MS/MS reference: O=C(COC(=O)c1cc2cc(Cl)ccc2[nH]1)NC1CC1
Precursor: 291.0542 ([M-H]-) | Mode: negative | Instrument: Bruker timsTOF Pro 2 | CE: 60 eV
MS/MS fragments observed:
strong (>30%): 114.0353 [C8H4N-] 150.0123 [C8H5ClN-]
medium (5-30%): 75.0092
weak (<5%): 151.0206
CCS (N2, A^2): 163.5
